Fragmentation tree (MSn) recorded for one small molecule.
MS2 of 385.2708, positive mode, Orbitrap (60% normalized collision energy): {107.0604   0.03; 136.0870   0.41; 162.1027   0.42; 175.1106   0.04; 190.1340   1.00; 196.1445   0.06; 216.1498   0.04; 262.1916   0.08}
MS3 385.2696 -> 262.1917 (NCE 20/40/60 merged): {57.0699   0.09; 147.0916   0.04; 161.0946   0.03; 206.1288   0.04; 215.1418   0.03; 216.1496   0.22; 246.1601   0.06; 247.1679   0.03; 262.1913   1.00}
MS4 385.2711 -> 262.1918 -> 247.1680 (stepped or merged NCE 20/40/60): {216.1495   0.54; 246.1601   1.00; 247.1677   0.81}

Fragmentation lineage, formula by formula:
C21H33N6O+ -(C6H9N3)-> C15H24N3O+ -(CH3)-> C14H21N3O+
{"adduct": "[M+H]+", "formula": "C21H32N6O", "smiles": "CCc1cc(N2CCCC(Nc3cc(COC)nc(C(C)(C)C)n3)C2)ncn1"}
